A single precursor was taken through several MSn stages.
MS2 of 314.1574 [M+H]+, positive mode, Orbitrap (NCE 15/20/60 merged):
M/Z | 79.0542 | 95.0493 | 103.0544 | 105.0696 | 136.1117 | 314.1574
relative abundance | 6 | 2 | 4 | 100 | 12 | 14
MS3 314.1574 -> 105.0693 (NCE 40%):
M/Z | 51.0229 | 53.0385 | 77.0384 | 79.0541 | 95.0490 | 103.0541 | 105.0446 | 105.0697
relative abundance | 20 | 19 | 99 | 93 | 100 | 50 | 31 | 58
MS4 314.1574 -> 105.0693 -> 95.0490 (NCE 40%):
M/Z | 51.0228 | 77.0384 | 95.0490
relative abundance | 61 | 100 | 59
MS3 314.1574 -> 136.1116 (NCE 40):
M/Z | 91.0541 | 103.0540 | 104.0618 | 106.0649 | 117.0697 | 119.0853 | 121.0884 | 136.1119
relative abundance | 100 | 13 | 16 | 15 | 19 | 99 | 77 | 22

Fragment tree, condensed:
C19H24NOS+ -(C11H15NOS)-> C8H9+
C19H24NOS+ -(C10H10OS)-> C9H14N+
{"formula": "C19H23NOS", "smiles": "C(=O)(CSCc1ccccc1C)Nc1c(C)cc(C)cc1C"}
